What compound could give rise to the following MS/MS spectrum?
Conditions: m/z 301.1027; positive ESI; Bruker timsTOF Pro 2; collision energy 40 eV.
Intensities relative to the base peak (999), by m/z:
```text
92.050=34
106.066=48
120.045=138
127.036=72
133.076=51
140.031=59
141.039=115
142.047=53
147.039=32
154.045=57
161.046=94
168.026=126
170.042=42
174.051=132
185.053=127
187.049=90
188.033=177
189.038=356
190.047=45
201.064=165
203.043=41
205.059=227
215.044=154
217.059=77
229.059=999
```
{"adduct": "[M+H]+", "formula": "C11H11F3N6O", "smiles": "Cn1nnc(Cn2nc(C3CC3)cc(C(F)(F)F)c2=O)n1"}
